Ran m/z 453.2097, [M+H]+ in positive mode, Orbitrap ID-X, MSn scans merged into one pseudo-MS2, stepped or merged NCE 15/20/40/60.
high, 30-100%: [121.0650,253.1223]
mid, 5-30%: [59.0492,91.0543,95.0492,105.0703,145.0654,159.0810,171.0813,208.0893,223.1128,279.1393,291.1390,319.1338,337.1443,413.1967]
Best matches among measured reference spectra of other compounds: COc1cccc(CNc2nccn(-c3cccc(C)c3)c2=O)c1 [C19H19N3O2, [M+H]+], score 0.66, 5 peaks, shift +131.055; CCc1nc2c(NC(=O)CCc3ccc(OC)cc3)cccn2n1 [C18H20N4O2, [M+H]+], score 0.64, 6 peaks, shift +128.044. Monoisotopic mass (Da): 452.2010. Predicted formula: C24H30F2O6. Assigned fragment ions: 413.1967 C24H29O6+, 337.1443 C18H22FO5+, 319.1338 C18H20FO4+, 291.1390 C17H20FO3+, 253.1223 C17H17O2+, 223.1128 C13H16FO2+, 121.0650 C8H9O+, 91.0543 C7H7+. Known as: Fluocinolone acetonide. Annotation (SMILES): CC1(C)OC2CC3C4CC(F)C5=CC(=O)C=CC5(C)C4(F)C(O)CC3(C)C2(C(=O)CO)O1.
